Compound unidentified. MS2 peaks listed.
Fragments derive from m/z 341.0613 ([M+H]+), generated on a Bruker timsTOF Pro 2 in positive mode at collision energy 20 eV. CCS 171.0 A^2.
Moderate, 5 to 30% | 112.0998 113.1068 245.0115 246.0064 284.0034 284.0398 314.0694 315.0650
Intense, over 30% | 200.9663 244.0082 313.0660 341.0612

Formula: C13H17BrN4O2
Smiles: CCc1n[nH]c(C(=O)N2CCN(C3CC3)C(=O)C2)c1Br
